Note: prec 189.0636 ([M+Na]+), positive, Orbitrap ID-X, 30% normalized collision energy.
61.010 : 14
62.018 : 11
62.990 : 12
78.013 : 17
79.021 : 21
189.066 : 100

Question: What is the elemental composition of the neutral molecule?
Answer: C8H10N2O2
